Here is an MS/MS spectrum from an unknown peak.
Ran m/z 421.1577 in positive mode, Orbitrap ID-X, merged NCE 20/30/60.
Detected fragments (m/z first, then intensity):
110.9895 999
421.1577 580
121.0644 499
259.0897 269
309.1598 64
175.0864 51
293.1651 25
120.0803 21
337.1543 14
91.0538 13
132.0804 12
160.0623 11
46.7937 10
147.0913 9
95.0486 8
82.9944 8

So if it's [M+H]+, the molecule itself is 421.1577 - 1.0073 = 420.1504 Da.
Candidate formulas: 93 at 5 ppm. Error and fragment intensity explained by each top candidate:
C14H22F2N8O3S +0.1 ppm, 100%
C24H24N2O3S -0.8 ppm, 100%
C19H25ClN6OS +1.2 ppm, 100%
Candidate C24H24N2O3S preferred (-0.8 ppm, RDBE 14); candidates such as C14H22F2N8O3S achieve the same coverage only with more heteroatom kinds.
Explained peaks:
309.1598 C19H21N2O2+, loss of C5H4OS
259.0897 C14H15N2OS+, loss of C10H10O2
175.0864 C10H11N2O+, loss of C14H14O2S
121.0644 C8H9O+, loss of C16H16N2O2S; methoxybenzyl
110.9895 C5H3OS+, loss of C19H22N2O2
Structural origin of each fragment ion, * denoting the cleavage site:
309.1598 *N1CCc2ccc(NC(=O)CCc3ccc(OC)cc3)cc2C1
259.0897 *Nc1ccc2c(c1)CN(C(=O)c1cccs1)CC2
121.0644 *Cc1ccc(OC)cc1
110.9895 *C(=O)c1cccs1
Conclusion: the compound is COc1ccc(CCC(=O)Nc2ccc3c(c2)CN(C(=O)c2cccs2)CC3)cc1, formula C24H24N2O3S.
